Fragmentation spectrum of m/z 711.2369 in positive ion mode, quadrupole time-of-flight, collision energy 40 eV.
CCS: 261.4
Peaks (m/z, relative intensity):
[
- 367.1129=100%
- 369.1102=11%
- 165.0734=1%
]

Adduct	[2M+Na]+
Formula	C15H24N2O3S2
Smiles	CC(C)(NS(C)(=O)=O)C(=O)NCc1cc2c(s1)CCCCC2
Name	N-({4H,5H,6H,7H,8H-cyclohepta[b]thiophen-2-yl}methyl)-2-methanesulfonamido-2-methylpropanamide
